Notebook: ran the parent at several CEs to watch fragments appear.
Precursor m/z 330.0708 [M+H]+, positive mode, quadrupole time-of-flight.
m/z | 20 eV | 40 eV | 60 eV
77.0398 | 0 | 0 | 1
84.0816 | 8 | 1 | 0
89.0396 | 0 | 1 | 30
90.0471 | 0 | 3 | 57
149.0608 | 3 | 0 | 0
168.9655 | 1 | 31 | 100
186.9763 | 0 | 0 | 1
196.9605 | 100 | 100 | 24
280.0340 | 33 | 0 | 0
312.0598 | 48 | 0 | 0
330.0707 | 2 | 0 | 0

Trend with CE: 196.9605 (C8H6BrO+) dominant early, 168.9655 (C7H6Br+) dominant late.
Anyone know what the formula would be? C14H20BrNO3. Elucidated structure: C(=O)(NCC(C)(O)CCOC)c1ccc(Br)c(C)c1. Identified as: 4-bromo-N-(2-hydroxy-4-methoxy-2-methylbutyl)-3-methylbenzamide.
